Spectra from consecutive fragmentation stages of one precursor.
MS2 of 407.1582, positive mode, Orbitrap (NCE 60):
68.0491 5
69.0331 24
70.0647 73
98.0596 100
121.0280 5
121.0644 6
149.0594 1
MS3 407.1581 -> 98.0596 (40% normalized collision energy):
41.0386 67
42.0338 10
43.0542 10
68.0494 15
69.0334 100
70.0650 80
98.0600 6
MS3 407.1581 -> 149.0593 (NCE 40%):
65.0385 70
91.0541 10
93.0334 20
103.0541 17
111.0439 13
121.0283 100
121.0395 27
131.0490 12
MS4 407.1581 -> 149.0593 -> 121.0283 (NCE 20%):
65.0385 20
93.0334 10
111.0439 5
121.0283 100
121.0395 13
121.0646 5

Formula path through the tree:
C21H22F3N2O3+ -(C16H14F3NO2)-> C5H8NO+
C21H22F3N2O3+ -(C12H13F3N2O)-> C9H9O2+ -(C2H4)-> C7H5O2+
ADDUCT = [M+H]+
FORMULA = C21H21F3N2O3
SMILES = C(C)Oc1ccccc1C(=O)N(CN1CCCC1=O)c1cccc(C(F)(F)F)c1
